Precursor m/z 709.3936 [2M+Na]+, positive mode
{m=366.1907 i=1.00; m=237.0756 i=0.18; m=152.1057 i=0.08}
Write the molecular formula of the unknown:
C18H25N5O2
Propose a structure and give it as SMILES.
CCC1(CO)CCCN1C(=O)NC(C)c1cn(-c2ccccc2)nn1
Instrument:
Bruker timsTOF Pro 2
CE:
40 eV
CCS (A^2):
266.9
